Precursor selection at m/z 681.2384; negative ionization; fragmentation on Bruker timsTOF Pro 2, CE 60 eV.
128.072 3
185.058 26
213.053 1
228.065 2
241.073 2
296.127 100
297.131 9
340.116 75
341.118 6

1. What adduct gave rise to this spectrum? [2M-H]-
2. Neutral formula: C17H18F3NO3
3. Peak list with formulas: 340.116 C17H17F3NO3-, 296.127 C16H17F3NO-
4. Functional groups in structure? carboxylic acid, amide, benzene ring, piperidine, trifluoromethyl
5. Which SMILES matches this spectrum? O=C(O)C1CCCN(C(=O)C2CC2c2cccc(C(F)(F)F)c2)C1
